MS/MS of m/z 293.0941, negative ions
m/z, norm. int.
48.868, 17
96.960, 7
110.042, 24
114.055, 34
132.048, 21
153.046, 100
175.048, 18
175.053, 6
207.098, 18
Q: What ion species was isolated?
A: [M-H]-
Q: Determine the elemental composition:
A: C14H15FN2O4
Q: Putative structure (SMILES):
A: CC(=O)Nc1cc(C(=O)NCC2(C(=O)O)CC2)ccc1F
Q: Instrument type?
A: Bruker timsTOF Pro 2
Q: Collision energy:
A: 40 eV
Q: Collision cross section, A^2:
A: 185.3
